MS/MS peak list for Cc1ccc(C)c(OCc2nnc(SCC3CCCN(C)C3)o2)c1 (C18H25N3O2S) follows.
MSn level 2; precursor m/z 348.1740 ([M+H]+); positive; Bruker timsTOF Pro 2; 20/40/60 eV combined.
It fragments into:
348.175 100 C18H26N3O2S+
144.085 62 C7H14NS+
112.113 40 C7H14N+
227.110 22
187.091 18 C8H15N2OS+
110.097 9 C7H12N+
97.089 5 C6H11N+
98.097 3 C6H12N+
96.082 3 C6H10N+
84.082 3 C5H10N+
